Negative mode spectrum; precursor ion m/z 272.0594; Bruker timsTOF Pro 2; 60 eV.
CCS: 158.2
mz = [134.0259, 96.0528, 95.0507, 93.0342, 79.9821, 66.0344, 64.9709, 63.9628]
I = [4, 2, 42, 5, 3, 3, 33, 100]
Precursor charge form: [M-H]-. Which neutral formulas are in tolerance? C11H15NO5S (-1.5 ppm), C7H11F4N5S (-1.7 ppm), C8H16FNO6S (-5.7 ppm), C11H12FNO6 (+6.6 ppm), C8H14ClF2N3O3 (-9.2 ppm); 30 CHNOPSFCl formulas within 10 ppm. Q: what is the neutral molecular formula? C11H15NO5S. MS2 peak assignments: 95.0507 C6H7O-; 93.0342 C6H5O-; 64.9709 HO2S-; 63.9628 O2S-. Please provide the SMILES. Cc1cc(S(=O)(=O)N2CCC(C(=O)O)C2)c(C)o1.
